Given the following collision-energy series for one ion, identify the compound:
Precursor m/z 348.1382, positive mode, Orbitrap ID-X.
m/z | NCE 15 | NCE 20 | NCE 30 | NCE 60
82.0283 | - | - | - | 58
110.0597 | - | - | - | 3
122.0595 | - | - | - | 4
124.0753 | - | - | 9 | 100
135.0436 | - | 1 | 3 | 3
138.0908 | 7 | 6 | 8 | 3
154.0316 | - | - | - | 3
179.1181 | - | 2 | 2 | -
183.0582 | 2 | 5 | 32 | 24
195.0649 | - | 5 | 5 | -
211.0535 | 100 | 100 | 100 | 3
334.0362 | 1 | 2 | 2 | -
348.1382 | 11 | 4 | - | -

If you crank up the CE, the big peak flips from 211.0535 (C9H11N2O2S+) to 124.0753 (C7H10NO+).
Question: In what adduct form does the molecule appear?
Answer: [M+H]+
Question: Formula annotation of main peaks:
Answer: 211.0535 C9H11N2O2S+, 183.0582 C8H11N2OS+, 124.0753 C7H10NO+
Question: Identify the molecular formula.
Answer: C17H21N3O3S
Question: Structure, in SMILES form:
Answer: CCCc1cc(=O)nc(SCC(=O)Nc2ccc(OCC)cc2)[nH]1
